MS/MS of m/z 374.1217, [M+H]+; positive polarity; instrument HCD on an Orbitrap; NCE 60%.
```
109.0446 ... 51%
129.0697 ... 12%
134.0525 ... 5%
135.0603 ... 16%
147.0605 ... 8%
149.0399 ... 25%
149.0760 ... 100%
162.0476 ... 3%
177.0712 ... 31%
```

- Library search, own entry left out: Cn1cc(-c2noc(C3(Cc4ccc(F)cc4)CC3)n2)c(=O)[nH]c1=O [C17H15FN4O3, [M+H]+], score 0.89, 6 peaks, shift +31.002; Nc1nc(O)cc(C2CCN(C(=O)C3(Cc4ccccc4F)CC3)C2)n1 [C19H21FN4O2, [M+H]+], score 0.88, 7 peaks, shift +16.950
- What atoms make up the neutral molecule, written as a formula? C20H20FNO3S
- formula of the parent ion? C20H21FNO3S+
- Major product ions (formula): 177.0712 C11H10FO+, 149.0760 C10H10F+, 149.0399 C9H6FO+, 135.0603 C9H8F+, 109.0446 C7H6F+
- What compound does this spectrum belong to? Prasugrel
- Structure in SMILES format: CC(=O)Oc1cc2c(s1)CCN(C(C(=O)C1CC1)c1ccccc1F)C2
